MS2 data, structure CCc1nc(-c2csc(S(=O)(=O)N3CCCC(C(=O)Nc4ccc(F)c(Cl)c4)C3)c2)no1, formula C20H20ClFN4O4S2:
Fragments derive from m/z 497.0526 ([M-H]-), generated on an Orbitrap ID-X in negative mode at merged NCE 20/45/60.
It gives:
Tall [above 30% of base peak] at m/z 179.0275, 144.0013.
Medium [5-30%] at m/z 497.0530, 326.0627, 284.0158, 270.0364, 242.9895, 226.0429, 123.0015, 121.9937, 97.0401, 64.9696.
Short [below 5%] at m/z 340.0422, 227.9900, 223.0170, 201.9741, 193.0431, 137.0171, 136.0093, 56.9799.
